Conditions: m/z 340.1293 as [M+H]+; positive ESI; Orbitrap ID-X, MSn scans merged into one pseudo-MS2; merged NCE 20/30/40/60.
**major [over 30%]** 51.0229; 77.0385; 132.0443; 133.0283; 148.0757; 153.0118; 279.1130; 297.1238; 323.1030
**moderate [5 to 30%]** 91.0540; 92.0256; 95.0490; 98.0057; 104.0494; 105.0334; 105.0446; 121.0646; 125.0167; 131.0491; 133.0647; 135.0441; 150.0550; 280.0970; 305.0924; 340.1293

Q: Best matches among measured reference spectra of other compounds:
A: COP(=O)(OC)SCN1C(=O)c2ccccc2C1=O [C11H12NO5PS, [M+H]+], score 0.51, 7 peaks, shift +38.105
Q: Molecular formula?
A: C18H17N3O4
Q: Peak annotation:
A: 323.1030 C18H15N2O4+, 297.1238 C17H17N2O3+, 279.1130 C17H15N2O2+, 148.0757 C9H10NO+, 133.0283 C8H5O2+, 132.0443 C8H6NO+, 95.0490 C6H7O+, 77.0385 C6H5+
Q: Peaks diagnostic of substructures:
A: 105.0334 = benzoyl, 77.0385 = phenyl
Q: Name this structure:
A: )(E)-)1-(4-methoxyphenyl)-2-(3-oxo-1H-2-benzofuran-1-yl)ethylidene(amino(urea
Q: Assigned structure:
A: COc1ccc(C(CC2OC(=O)c3ccccc32)=NNC(N)=O)cc1
